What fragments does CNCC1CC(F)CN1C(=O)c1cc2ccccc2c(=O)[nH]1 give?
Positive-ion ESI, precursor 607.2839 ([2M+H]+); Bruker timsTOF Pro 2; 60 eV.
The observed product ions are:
strong (>30%): 73.046 273.103 286.135
medium (5-30%): 102.071 172.031 172.039
Collision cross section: 248.6
